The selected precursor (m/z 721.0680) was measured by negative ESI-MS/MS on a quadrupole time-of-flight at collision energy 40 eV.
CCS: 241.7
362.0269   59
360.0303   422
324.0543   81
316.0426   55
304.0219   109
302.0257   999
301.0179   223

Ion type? [2M-H]-
Molecular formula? C14H16ClNO6S
Which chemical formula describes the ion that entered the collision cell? C28H31Cl2N2O12S2-
Top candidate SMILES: O(CC(=O)O)c1ccc(NC(=O)CC2CCS(=O)(=O)C2)cc1Cl
